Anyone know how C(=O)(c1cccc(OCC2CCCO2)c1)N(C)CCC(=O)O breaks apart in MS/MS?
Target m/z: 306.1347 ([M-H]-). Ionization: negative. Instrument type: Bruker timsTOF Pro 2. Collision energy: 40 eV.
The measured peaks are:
- >30%: 92.0262 150.0563 177.0918 234.1127
- 5-30%: 93.0342
- <5%: 106.0419
